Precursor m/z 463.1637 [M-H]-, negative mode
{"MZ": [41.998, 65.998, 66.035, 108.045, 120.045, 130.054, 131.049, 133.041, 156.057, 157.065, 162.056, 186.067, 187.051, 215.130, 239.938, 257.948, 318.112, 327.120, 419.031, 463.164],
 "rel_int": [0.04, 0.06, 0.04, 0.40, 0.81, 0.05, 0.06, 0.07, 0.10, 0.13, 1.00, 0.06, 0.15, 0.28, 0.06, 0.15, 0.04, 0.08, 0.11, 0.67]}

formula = C24H25ClN6O2
class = Piperazines
smiles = c1(Cl)cnc(Nc2ccc(N3CCN(C)CC3)cc2)nc1Oc1cccc(NC(=O)C=C)c1
instrument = Orbitrap ID-X, MSn scans merged into one pseudo-MS2
collision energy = NCE 20/40/45/60 merged
